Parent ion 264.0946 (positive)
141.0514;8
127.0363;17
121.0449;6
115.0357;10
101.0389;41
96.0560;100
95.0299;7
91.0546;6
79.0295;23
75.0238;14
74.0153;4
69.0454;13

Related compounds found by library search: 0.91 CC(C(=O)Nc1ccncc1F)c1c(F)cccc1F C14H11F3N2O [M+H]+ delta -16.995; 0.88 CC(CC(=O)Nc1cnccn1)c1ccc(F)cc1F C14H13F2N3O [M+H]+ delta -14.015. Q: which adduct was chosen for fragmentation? [M+H]+. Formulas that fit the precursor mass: C13H11F2N3O (+1.2 ppm), C10H12F3N3O2 (-3.2 ppm), C6H8F3N9 (+7.0 ppm); 18 CHNOPSFCl formulas within 10 ppm. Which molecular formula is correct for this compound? C13H11F2N3O. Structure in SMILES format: O=C(CCc1cccc(F)c1F)Nc1cnccn1. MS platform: Bruker timsTOF Pro 2. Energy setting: 60 eV. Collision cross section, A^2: 154.9.
